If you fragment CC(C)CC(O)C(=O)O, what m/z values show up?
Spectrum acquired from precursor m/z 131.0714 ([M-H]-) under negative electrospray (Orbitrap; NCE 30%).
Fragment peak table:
major (over 30%): 85.0654 [C5H9O-]
moderate (5 to 30%): 131.0709 [C6H11O3-] 69.0341 [C4H5O-]
minor (up to 5%): 113.0603 [C6H9O2-]
